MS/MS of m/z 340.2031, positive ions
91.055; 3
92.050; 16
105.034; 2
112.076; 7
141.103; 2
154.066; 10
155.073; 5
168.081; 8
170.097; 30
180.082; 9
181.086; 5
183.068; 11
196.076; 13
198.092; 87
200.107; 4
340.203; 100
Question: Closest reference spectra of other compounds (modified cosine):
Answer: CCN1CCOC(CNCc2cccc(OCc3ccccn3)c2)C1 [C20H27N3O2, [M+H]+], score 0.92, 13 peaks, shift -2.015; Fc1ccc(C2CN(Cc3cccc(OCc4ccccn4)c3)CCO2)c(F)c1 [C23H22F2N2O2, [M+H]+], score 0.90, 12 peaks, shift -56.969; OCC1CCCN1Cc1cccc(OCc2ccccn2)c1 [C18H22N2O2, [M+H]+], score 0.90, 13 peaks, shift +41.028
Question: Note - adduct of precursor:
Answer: [M+H]+
Question: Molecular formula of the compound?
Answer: C20H25N3O2
Question: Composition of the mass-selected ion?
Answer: C20H26N3O2+
Question: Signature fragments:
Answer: 91.055 = benzyl/tropylium
Question: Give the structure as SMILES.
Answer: C1C2OCCN(C)C2CN1Cc1cccc(OCc2ccccn2)c1
Question: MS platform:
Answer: Bruker timsTOF Pro 2
Question: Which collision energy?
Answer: 20/40/60 eV combined
Question: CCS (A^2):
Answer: 179.9
